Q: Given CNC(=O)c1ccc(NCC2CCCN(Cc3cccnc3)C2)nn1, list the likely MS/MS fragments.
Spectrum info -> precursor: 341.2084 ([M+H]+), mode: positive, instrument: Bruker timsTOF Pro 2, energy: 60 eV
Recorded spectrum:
191.094 15 C9H11N4O+
189.140 4 C12H17N2+
189.103 4 C11H13N2O+
177.079 5 C8H9N4O+
165.078 6 C7H9N4O+
147.056 8 C8H7N2O+
135.092 4 C8H11N2+
134.072 7 C7H8N3+
120.058 3 C6H6N3+
119.061 2 C7H7N2+
96.082 22 C6H10N+
94.066 39 C6H8N+
92.050 100 C6H6N+
80.050 3 C5H6N+
79.054 2 C6H7+
77.039 3 C6H5+
